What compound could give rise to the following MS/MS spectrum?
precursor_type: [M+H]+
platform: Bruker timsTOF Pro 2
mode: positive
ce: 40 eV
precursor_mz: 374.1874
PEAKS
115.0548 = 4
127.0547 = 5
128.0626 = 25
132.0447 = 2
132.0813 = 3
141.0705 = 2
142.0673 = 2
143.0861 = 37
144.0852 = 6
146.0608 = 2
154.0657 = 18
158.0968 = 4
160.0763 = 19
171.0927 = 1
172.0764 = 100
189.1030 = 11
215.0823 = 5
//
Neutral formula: C23H23N3O2. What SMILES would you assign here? C1CC2(CN1C(=O)NCC1C3Cc4ccccc4C13)C(=O)Nc1ccccc12.
